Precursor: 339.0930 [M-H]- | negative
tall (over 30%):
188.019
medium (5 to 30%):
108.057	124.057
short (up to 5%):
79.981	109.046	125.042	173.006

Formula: C14H17FN4O3S
Fragments: 188.019 C7H7FNO2S-; 79.981 H2NO2S-
Name: 5-fluoro-2-methyl-N-{[(2S,3S)-2-(1H-1,2,4-triazol-5-yl)oxolan-3-yl]methyl}benzene-1-sulfonamide
Smiles: N(CC1CCOC1c1ncn[nH]1)S(=O)(=O)c1cc(F)ccc1C
Instrument: Bruker timsTOF Pro 2
Collision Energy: 40 eV
Ccs: 171.7
